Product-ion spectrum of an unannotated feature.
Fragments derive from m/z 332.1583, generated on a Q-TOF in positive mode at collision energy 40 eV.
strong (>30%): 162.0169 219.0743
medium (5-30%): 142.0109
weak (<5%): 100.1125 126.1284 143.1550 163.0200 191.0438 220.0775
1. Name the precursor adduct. [M+H]+
2. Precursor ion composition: C15H21F3N3O2+
3. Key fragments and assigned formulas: 219.0743 C9H10F3N2O+, 162.0169 C6H3F3NO+, 100.1125 C6H14N+
4. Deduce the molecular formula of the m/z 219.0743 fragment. C9H10F3N2O+
5. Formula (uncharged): C15H20F3N3O2
6. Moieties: amide; lactam; trifluoromethyl
7. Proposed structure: CC(C)CC1C(=O)NCCCN1C(=O)c1c[nH]c(C(F)(F)F)c1
